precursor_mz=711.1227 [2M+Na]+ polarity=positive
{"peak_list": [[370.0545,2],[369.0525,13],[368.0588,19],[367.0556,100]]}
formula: C14H17FN2O3S2
fragments: 367.0556 C14H17FN2NaO3S2+
instrument: Bruker timsTOF Pro 2
collision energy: 20/40/60 eV combined
ccs: 258.0
